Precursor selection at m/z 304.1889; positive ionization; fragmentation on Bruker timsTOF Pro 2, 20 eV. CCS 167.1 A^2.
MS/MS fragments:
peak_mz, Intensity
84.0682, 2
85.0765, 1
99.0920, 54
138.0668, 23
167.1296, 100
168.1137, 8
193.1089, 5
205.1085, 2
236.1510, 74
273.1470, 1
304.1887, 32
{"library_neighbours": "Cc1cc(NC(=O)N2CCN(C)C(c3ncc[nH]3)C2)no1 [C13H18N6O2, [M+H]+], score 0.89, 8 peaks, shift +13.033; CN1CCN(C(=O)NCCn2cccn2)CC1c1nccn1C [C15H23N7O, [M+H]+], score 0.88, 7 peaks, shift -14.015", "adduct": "[M+H]+", "candidate_formulas": "C12H26N5O2P (-2.6 ppm), C14H21N7O (+2.9 ppm), C13H26ClN5O (-3.2 ppm), C18H25NO3 (-6.0 ppm), C9H21F4N7 (+7.1 ppm); 16 CHNOPSFCl formulas within 10 ppm", "formula": "C14H21N7O", "smiles": "CN1CCN(C(=O)NCCn2cccn2)CC1c1ncc[nH]1"}
